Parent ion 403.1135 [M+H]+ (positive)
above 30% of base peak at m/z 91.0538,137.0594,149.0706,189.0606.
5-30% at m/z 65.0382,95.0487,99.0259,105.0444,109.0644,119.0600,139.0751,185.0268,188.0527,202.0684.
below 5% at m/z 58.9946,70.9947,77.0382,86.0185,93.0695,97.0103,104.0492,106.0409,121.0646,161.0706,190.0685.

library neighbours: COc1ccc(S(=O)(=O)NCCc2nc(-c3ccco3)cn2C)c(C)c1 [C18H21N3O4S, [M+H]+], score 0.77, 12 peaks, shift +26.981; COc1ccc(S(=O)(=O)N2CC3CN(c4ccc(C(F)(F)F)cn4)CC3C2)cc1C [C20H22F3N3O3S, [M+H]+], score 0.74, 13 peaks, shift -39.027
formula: C20H22N2O3S2
precursor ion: C20H23N2O3S2+
fragments: 202.0684 C12H12NS+; 189.0606 C11H11NS+; 91.0538 C7H7+
diagnostic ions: 77.0382 = phenyl
rdbe: 11
smiles: COc1ccc(S(=O)(=O)NCCc2sc(-c3ccccc3)nc2C)cc1C
instrument: Orbitrap ID-X
collision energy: NCE 60%
